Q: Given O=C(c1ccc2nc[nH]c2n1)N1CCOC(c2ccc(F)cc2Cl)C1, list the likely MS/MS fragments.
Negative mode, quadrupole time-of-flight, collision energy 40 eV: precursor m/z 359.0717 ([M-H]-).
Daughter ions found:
large [over 30%]: 118.041 [C6H4N3-]
medium [5 to 30%]: 117.033 [C8H5O-]	162.031	172.039	187.062 [C9H7N4O-]	201.078 [C10H9N4O-]	359.071 [C17H13ClFN4O2-]
small [up to 5%]: 116.025 [C6H2N3-]	132.057	183.068 [C10H7N4-]	185.083 [C10H9N4-]	186.054 [C11H8NO2-]	205.072 [C9H9N4O2-]	258.024
Collision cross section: 180.8
